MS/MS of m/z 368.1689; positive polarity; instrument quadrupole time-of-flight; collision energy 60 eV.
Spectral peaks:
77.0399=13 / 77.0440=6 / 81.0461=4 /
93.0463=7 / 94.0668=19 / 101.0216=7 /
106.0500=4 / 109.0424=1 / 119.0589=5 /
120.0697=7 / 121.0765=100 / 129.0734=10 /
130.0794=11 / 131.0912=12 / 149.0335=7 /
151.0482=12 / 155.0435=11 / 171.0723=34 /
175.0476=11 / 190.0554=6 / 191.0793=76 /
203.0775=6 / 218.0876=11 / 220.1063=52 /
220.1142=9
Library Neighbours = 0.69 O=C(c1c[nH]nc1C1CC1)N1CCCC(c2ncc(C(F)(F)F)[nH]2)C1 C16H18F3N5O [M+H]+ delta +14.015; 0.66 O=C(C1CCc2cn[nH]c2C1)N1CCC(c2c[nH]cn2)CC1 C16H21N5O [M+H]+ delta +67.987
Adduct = [M+H]+
Formula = C17H20F3N5O
Fragments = 220.1063 C9H13F3N3+, 203.0775 C9H10F3N2+, 191.0793 C8H10F3N2+, 175.0476 C7H6F3N2+, 171.0723 C8H9F2N2+, 151.0482 C5H6F3N2+, 149.0335 C5H4F3N2+, 121.0765 C7H9N2+
Groups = amide; piperidine; pyrazole; trifluoromethyl
Smiles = O=C(C1CCc2[nH]ncc2C1)N1CCCC(c2cc(C(F)(F)F)[nH]n2)C1
Name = 5-{3-[5-(trifluoromethyl)-1H-pyrazol-3-yl]piperidine-1-carbonyl}-4,5,6,7-tetrahydro-1H-indazole
